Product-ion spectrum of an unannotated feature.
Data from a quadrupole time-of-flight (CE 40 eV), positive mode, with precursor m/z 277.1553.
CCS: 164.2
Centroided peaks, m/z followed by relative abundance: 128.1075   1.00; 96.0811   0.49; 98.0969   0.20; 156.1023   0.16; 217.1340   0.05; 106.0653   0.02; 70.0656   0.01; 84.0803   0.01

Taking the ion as [M+H]+, the neutral mass is 277.1553 - 1.0073 = 276.1480 Da.
Filtering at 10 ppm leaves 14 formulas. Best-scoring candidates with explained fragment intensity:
C8H20N8OS -0.2 ppm, 100%
C15H20N2O3 +2.3 ppm, 100%
C9H21N6O2P +6.0 ppm, 100%
C8H17FN8O2 +7.9 ppm, 100%
Parsimony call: C15H20N2O3 (+2.3 ppm, RDBE 7) beats C8H20N8OS, which covers the fragments equally but needs more heteroatom kinds.
Fragment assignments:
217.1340 C13H17N2O+, loss of C2H4O2
156.1023 C8H14NO2+, loss of C7H7NO
128.1075 C7H14NO+, loss of C8H7NO2
98.0969 C6H12N+, loss of C9H9NO3
96.0811 C6H10N+, loss of C9H11NO3
Portions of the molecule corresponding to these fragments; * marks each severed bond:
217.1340 *C1CCCCN1CC(=O)Nc1ccccc1
156.1023 *CN1CCCCC1C(=O)OC
98.0969 *CN1CCCCC1*
96.0811 *CN1CCCCC1*
The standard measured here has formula C15H20N2O3 and structure COC(=O)C1CCCCN1CC(=O)Nc1ccccc1.
